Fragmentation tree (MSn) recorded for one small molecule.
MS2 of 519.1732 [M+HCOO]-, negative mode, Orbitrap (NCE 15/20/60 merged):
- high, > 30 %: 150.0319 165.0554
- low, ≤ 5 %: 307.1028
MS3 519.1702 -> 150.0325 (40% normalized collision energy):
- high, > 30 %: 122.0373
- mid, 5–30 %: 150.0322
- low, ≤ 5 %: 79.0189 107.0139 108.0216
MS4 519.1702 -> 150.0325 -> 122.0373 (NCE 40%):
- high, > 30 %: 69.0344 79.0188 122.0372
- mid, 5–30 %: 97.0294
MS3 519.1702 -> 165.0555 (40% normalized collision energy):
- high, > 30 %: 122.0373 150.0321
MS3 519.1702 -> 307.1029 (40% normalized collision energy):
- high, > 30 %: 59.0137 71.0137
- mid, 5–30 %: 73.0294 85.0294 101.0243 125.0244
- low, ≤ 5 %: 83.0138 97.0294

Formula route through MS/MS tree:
C22H31O14- -(C14H25O11)-> C8H6O3- -(CO)-> C7H6O2-
C22H31O14- -(C13H22O11)-> C9H9O3-
C22H31O14- -(C10H12O5)-> C12H19O9-
Q: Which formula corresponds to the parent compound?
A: C21H30O12
Q: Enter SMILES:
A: COc1cc(C(C)=O)ccc1OC1OC(COC2OC(C)C(O)C(O)C2O)C(O)C(O)C1O
Q: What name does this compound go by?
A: 2-methoxy-4-acetylphenol 1-O-alpha-rhamnopyranosyl-(1''->6')-beta-glucopyranoside
